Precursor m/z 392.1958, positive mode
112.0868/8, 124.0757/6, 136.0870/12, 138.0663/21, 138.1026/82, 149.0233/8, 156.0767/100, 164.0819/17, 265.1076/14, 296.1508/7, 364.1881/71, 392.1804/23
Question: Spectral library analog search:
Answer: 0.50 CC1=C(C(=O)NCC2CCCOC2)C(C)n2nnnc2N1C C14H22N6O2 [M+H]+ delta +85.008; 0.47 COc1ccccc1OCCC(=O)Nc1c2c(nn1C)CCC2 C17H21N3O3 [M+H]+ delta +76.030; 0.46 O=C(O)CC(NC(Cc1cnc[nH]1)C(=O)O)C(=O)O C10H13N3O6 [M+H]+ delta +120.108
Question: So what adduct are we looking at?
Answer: [M+H]+
Question: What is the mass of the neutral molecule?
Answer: 391.1869
Question: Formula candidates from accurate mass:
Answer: C21H27F2N3S (-2.2 ppm), C19H21N9O (+4.1 ppm), C16H25N9OS (-4.5 ppm), C11H22F5N9O (+4.5 ppm); 38 CHNOPSFCl formulas within 5 ppm
Question: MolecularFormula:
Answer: C19H21N9O
Question: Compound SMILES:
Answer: CC1=C(C(=O)Nc2cccc(-c3n[nH]c(C4CC4)n3)c2)C(C)n2nnnc2N1C
Question: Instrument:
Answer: Orbitrap ID-X
Question: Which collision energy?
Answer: NCE 20
